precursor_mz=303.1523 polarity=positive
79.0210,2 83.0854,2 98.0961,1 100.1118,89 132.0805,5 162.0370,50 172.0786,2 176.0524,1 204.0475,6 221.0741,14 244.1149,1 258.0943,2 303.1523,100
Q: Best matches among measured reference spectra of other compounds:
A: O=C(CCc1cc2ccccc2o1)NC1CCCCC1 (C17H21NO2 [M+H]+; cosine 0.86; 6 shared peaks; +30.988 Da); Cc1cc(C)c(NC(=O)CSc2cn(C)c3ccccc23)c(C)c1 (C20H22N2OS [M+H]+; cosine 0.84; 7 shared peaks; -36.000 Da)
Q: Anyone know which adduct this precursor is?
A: [M+H]+
Q: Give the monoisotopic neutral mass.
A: 302.1453
Q: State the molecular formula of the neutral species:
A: C17H22N2OS
Q: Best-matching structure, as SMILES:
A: Cn1cc(SCC(=O)NC2CCCCC2)c2ccccc21
Q: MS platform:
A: Orbitrap ID-X
Q: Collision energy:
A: NCE 20
